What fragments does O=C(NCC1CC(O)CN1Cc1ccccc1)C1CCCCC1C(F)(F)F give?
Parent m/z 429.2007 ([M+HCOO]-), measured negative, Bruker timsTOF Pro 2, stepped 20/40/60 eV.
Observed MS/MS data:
# mz|Intensity
136.0759|26
144.0659|57
174.0927|110
305.1654|24
323.1772|425
343.1832|79
363.1892|453
383.1959|1000
429.2012|26
CCS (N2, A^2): 196.3
